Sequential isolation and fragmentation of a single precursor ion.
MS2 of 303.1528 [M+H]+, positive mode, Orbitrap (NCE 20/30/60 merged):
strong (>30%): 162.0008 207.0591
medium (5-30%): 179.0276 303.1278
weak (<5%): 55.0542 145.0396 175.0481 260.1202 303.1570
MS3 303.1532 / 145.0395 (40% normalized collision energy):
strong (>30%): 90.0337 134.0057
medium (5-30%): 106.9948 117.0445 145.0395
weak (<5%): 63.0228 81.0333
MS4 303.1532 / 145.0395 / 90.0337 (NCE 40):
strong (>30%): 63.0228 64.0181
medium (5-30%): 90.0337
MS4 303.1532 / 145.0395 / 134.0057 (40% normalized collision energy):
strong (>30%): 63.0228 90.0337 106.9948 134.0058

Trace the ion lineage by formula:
C17H23N2OS+, minus C9H18S gives C8H5N2O+, minus C2HNO gives C6H4N+
Which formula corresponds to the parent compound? C17H22N2OS. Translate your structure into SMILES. CCSc1nc2ccccc2c(=O)n1C1CCC(C)CC1.
